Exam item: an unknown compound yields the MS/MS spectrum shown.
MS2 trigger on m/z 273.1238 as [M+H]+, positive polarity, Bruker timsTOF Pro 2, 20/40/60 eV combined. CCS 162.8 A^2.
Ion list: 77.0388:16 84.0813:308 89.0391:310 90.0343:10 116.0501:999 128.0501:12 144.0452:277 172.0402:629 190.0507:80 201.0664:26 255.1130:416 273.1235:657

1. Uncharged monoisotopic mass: 272.1161
2. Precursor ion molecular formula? C15H17N2O3+
3. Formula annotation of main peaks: 255.1130 C15H15N2O2+; 172.0402 C10H6NO2+; 144.0452 C9H6NO+; 116.0501 C8H6N+; 84.0813 C5H10N+
4. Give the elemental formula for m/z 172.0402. C10H6NO2+
5. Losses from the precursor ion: H2O (water) to 255.1130
6. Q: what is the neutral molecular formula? C15H16N2O3
7. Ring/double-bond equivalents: 9
8. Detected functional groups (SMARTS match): amide, alcohol, benzene ring, pyrrolidine
9. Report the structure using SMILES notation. O=C(c1coc(-c2ccccc2)n1)N1CCCC1CO
